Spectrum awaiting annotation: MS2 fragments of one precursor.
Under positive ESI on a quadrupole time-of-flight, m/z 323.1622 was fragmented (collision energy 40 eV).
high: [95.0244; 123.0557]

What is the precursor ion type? [M+H]+
Can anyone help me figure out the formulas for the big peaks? 123.0557 C6H7N2O+; 95.0244 C4H3N2O+
Give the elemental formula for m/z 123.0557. C6H7N2O+
Composition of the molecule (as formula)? C17H18N6O
How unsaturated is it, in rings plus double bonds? 12
Substructure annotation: amide, benzene ring, pyrazole
Annotation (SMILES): CCn1cc(C(=O)N2CC(n3cc(-c4ccccc4)nn3)C2)cn1
Compound: 1-[1-(1-ethyl-1H-pyrazole-4-carbonyl)azetidin-3-yl]-4-phenyl-1H-1,2,3-triazole
